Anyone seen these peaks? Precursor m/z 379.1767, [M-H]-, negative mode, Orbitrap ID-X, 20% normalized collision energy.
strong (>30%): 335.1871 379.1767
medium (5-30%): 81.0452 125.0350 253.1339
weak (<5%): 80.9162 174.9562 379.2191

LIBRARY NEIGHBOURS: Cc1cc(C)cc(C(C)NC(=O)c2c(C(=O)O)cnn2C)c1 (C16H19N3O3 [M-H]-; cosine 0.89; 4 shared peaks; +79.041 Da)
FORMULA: C21H24N4O3
FRAGMENTS: 335.1871 C20H23N4O-; 253.1339 C16H17N2O-; 125.0350 C5H5N2O2-; 81.0452 C4H5N2-
NEUTRAL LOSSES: CO2 (carbon dioxide) to 335.1871
GROUPS: carboxylic acid, amide, benzene ring, indole, piperidine, pyrazole
SMILES: Cc1cc(C)c2cc(C(=O)N3CCC(n4ncc(C(=O)O)c4C)CC3)[nH]c2c1
